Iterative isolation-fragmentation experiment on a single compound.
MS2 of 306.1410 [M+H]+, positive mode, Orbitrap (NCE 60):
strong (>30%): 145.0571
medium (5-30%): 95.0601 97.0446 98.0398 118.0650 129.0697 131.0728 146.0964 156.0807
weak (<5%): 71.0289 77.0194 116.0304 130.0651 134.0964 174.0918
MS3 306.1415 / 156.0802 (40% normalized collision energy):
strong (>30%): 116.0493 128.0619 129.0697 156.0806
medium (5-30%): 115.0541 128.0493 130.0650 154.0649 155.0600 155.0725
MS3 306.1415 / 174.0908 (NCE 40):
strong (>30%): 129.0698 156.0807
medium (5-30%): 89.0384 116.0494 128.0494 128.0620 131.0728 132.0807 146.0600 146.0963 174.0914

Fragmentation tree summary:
C16H18F2N3O+, minus C5H8F2N2O gives C11H10N+
C16H18F2N3O+, minus C5H6F2N2 gives C11H12NO+
FORMULA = C16H17F2N3O
SMILES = CC1Cc2ccccc2N1C(=O)Cn1nc(C(F)F)cc1C
